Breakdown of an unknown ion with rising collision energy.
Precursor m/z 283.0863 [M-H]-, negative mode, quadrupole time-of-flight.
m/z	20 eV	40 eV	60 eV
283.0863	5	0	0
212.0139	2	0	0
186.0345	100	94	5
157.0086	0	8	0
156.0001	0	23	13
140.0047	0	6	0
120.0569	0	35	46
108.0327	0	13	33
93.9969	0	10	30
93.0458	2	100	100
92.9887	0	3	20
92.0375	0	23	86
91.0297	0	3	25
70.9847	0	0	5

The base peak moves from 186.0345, C6H8N3O2S-, at the lowest energy to 93.0458, C5H5N2-, at the highest.
Formula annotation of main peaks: 186.0345 C6H8N3O2S-, 156.0001 C5H4N2O2S-, 120.0569 C6H6N3-, 93.9969 CH4NO2S-, 93.0458 C5H5N2-, 92.9887 CH3NO2S-, 91.0297 C5H3N2-. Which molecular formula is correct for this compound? C11H16N4O3S. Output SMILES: CNS(=O)(=O)c1ccc(NC(=O)NC2CCC2)nc1. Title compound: 3-cyclobutyl-1-[5-(methylsulfamoyl)pyridin-2-yl]urea.
